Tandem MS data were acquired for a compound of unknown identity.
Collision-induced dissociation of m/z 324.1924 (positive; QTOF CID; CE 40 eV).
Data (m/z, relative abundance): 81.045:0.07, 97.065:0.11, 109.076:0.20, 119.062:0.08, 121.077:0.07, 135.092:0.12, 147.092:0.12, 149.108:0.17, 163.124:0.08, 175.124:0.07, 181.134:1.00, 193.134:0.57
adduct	[M+H]+
formula	C16H25N3O4
smiles	c1(C2OCCCC2CNC(=O)C2(CO)COC2)ccnn1CC
